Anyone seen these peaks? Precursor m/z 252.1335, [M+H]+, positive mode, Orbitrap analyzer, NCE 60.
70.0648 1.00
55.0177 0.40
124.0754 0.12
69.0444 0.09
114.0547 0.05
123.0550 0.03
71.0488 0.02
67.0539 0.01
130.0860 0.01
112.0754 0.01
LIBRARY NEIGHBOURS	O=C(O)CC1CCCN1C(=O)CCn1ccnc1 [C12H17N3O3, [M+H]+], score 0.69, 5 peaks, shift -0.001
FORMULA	C12H17N3O3
FRAGMENTS	124.0754 C7H10NO+; 70.0648 C4H8N+; 55.0177 C3H3O+
SMILES	O=C(O)CC1CCCN1C(=O)CCn1cccn1
